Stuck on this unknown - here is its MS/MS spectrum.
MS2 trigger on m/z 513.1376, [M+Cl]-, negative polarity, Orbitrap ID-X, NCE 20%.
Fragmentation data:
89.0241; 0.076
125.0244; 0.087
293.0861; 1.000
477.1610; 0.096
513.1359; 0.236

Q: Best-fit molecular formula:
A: C20H30O13
Q: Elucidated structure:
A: COc1cc(OC2OC(COC3OCC(O)C(O)C3O)C(O)C(O)C2O)cc(OC)c1OC
